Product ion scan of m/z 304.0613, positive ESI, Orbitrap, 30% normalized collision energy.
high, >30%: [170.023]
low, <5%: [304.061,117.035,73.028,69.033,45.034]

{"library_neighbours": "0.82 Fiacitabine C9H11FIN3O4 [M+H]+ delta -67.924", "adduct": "[M+H]+", "candidate_formulas": "C9H18ClNO6S (-1.0 ppm), C10H11ClFN5O3 (+1.9 ppm), C9H11FN5O4P (+2.5 ppm), C8H10FN7O3S (-3.2 ppm); 27 CHNOPSFCl formulas within 5 ppm", "formula": "C10H11ClFN5O3", "fragments": "170.023 C5H5ClN5+, 73.028 C3H5O2+", "class": "Purine 2-deoxyribonucleosides", "groups": "alcohol; imidazole; pyrimidine; aryl chloride", "smiles": "Nc1nc(Cl)nc2c1ncn2C1OC(CO)C(O)C1F", "name": "Clofarabine"}
